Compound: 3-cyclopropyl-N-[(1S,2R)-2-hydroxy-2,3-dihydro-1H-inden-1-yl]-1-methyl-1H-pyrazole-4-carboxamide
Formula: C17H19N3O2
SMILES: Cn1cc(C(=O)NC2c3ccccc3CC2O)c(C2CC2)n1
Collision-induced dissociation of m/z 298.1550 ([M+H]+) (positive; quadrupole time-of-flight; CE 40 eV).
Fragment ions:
strong (>30%): 121.0764 149.0717 133.0653
medium (5-30%): 94.0648 105.0704 80.0490 166.0980 138.0664 108.0453 93.0446
Collision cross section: 168.7
